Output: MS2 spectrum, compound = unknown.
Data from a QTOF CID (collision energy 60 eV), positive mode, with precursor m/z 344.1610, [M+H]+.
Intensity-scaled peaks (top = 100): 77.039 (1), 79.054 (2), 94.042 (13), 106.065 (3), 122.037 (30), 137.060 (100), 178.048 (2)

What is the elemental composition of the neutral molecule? C18H21N3O4. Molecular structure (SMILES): C1CC1n1cccc1C(=O)NCc1ccc(OCC(N)=O)c(OC)c1.
